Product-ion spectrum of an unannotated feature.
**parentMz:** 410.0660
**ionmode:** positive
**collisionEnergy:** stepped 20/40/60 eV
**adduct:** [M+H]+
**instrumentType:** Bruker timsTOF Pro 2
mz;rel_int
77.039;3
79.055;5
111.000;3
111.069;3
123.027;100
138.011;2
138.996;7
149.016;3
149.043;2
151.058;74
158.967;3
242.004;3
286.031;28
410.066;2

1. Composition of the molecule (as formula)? C19H20ClNO3S2
2. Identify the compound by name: 1-(4-chlorobenzenesulfonyl)-N-{2-[(4-methylphenyl)sulfanyl]ethyl}cyclopropane-1-carboxamide
3. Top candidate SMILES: Cc1ccc(SCCNC(=O)C2(S(=O)(=O)c3ccc(Cl)cc3)CC2)cc1
